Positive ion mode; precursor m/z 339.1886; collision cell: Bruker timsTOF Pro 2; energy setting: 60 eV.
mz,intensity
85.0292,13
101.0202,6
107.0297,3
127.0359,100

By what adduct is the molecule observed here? [M+H]+
Elemental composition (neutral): C18H24F2N2O2
Write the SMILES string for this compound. CCOC1CC1C(=O)NC1CCN(Cc2ccc(F)c(F)c2)CC1
Molecule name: N-{1-[(3,4-difluorophenyl)methyl]piperidin-4-yl}-2-ethoxycyclopropane-1-carboxamide
